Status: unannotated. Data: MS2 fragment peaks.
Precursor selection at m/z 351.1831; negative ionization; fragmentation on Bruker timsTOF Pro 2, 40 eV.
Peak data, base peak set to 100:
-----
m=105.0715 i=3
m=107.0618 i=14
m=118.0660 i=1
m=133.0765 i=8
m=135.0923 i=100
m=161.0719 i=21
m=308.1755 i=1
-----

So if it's [M-H]-, the molecule itself is 351.1831 + 1.0073 = 352.1904 Da.
Within 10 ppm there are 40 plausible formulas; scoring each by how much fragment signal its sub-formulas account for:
C20H24N4O2 +1.3 ppm, 100%
C17H25FN4O3 -2.0 ppm, 100%
C18H29N2O3P -3.4 ppm, 100%
C19H29ClN2O2 -3.9 ppm, 100%
C13H21FN10O +5.7 ppm, 100%
Rather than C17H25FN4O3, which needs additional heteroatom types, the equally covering C20H24N4O2 is selected (+1.3 ppm, RDBE 11).
Proposed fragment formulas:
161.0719 C9H9N2O-, loss of C11H14N2O
135.0923 C8H11N2-, loss of C12H12N2O2
133.0765 C8H9N2-, loss of C12H14N2O2
107.0618 C6H7N2-, loss of C14H16N2O2
105.0715 C8H9-, loss of C12H14N4O2
Result: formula C20H24N4O2, SMILES C1CCCc2c(CC(=O)NC3CCN(Cc4ccccc4)C3=O)n[nH]c21
